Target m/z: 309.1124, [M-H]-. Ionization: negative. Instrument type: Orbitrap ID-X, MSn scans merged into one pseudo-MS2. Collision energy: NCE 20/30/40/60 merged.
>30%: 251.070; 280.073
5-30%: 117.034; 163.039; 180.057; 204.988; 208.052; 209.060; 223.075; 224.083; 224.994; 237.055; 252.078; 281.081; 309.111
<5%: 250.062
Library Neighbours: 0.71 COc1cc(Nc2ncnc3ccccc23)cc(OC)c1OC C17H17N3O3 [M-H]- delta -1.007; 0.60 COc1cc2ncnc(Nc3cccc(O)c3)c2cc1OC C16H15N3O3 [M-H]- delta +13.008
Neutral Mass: 310.1205
Formula: C19H18O4
Fragments: 281.081 C17H13O4-, 280.073 C17H12O4-, 251.070 C16H11O3-, 237.055 C15H9O3-, 223.075 C15H11O2-
Rdbe: 11
Name: 8-ethoxy-6-(4-hydroxyphenyl)-1,3-dimethyl-4H-cyclohepta[c]furan-4-one
Smiles: c1(O)ccc(-c2cc(OCC)c3c(C)oc(C)c3c(=O)c2)cc1
